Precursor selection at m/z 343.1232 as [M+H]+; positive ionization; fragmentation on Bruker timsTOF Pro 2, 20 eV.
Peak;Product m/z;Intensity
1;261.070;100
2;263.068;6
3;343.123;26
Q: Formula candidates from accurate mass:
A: C14H19FN4O3S (-0.8 ppm), C17H18N4O2S (+2.6 ppm), C14H16F2N4O4 (+5.7 ppm); 79 CHNOPSFCl formulas within 10 ppm
Q: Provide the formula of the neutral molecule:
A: C17H18N4O2S
Q: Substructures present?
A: amide, pyrrolidine, furan, pyrazole, thiazole
Q: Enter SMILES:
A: C1CCN(C(=O)c2csc(-c3ccco3)n2)C1Cn1cc(C)cn1
